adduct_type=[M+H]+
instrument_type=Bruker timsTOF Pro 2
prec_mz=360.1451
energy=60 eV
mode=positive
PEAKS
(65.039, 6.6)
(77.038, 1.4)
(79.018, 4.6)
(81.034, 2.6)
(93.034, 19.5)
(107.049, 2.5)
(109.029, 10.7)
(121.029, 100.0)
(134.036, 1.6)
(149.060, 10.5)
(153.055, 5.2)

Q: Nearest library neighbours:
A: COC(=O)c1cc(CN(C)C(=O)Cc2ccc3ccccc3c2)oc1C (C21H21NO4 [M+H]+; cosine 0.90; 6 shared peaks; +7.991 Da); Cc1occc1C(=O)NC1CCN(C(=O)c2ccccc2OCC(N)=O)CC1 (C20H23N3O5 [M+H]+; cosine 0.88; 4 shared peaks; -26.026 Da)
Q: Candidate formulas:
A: C12H27ClN3O5P (+0.4 ppm), C19H21NO6 (+2.6 ppm), C13H23F2NO8 (-3.8 ppm); 67 CHNOPSFCl formulas within 10 ppm
Q: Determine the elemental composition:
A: C19H21NO6
Q: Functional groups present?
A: ester, amide, methoxy, benzene ring, furan
Q: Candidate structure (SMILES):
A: COC(=O)c1cc(CN(C)C(=O)C2Oc3ccccc3OC2C)oc1C
Q: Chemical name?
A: methyl 2-methyl-5-{[N-methyl-1-(3-methyl-2,3-dihydro-1,4-benzodioxin-2-yl)formamido]methyl}furan-3-carboxylate
